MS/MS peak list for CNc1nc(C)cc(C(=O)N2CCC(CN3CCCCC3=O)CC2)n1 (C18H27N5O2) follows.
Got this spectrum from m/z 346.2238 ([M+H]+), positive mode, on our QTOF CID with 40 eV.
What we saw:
- dominant, over 30%: 84.0806 122.0716 346.2247
- intermediate, 5 to 30%: 81.0445 95.0604 112.0760 150.0667 179.0934 179.1550 180.1389 247.1553
- minor, up to 5%: 81.0696 96.0813 98.0968 100.0762 124.0873 167.0937 195.1497
Collision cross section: 182.6
